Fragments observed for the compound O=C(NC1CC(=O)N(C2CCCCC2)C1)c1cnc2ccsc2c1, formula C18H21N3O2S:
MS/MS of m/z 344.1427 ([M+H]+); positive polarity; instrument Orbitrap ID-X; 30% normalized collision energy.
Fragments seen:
peakList = {84.0442: (343, "C4H6NO+"), 162.0007: (169, "C8H4NOS+"), 166.1225: (999, "C10H16NO+"), 179.0273: (190, "C8H7N2OS+"), 262.0644: (50, "C12H12N3O2S+")}
